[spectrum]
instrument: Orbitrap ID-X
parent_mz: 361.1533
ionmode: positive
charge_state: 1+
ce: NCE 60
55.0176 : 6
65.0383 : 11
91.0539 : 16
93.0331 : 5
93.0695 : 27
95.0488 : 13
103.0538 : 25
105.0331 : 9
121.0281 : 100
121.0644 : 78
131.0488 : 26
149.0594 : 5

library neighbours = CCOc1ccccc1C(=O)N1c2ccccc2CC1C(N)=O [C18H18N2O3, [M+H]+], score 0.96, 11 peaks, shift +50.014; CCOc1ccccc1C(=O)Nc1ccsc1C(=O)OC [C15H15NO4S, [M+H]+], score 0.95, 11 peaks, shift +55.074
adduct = [M+H]+
formula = C22H20N2O3
fragments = 121.0644 C8H9O+, 121.0281 C7H5O2+, 93.0695 C7H9+
diagnostic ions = 105.0331 = benzoyl
smiles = c1cccc(C(=O)Nc2cccc(NC(=O)c3ccccc3OCC)c2)c1
